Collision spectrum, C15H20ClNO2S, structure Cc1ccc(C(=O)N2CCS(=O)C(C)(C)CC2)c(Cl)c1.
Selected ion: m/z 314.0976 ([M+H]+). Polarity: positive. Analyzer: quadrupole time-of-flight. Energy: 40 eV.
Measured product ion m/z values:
strong (>30%): 153.0109
medium (5-30%): 88.0227 125.0159
Ion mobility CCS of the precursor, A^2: 166.0
